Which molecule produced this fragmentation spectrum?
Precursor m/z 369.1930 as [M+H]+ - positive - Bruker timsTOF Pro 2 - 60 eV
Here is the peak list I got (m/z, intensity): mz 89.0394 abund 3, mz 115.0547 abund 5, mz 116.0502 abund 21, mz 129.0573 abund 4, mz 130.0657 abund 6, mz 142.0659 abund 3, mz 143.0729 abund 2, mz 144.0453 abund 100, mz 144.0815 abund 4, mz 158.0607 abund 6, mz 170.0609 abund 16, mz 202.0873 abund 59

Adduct [M+H]+ -> M = 369.1930 - 1.0073 = 368.1857 Da
Against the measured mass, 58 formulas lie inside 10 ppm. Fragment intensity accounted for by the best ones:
C13H24N10OS +0.5 ppm, 97%
C20H24N4O3 +2.4 ppm, 97%
C13H21FN10O2 +6.6 ppm, 99%
Parsimony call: C20H24N4O3 (+2.4 ppm, RDBE 11) beats C13H21FN10O2, which covers the fragments equally but needs more heteroatom kinds.
Fragment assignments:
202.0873 C12H12NO2+, loss of C8H13N3O
170.0609 C11H8NO+, loss of C9H17N3O2
158.0607 C10H8NO+, loss of C10H17N3O2
144.0453 C9H6NO+, loss of C11H19N3O2
116.0502 C8H6N+, loss of C12H19N3O3
Fragment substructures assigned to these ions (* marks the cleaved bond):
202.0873 *C(=O)c1cn(CCOC)c2ccccc12
170.0609 *CCn1cc(C(*)=O)c2ccccc21
144.0453 *C(=O)c1cn(*)c2ccccc12
116.0502 *c1cn(*)c2ccccc12
Note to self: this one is COCCn1cc(C(=O)NC2(c3noc(C)n3)CCCC2)c2ccccc21, C20H24N4O3.
